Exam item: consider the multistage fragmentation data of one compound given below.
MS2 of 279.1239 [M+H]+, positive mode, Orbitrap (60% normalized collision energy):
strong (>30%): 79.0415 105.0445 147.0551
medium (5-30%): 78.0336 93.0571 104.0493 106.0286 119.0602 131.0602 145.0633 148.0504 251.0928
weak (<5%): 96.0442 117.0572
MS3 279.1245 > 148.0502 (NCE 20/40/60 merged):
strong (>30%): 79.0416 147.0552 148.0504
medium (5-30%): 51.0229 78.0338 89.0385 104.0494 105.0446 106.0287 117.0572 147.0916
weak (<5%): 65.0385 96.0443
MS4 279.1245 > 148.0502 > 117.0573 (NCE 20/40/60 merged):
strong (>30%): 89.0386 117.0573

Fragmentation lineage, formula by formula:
C16H15N4O+ -(C9H9N)-> C7H6N3O+
formula	C16H14N4O
smiles	c1cc(-c2nc(C3(c4ccncc4)CCC3)no2)ccn1
